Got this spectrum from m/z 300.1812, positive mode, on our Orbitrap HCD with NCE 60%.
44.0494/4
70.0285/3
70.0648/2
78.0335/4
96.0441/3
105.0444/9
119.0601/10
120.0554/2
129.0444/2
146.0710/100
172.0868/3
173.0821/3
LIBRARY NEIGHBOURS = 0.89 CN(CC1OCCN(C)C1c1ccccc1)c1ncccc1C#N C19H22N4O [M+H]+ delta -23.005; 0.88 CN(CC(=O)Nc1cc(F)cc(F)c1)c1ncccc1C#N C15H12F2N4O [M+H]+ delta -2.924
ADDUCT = [M+H]+
FORMULA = C16H21N5O
SMILES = N#Cc1cccnc1N1CCN(C(=O)NCC2CCC2)CC1
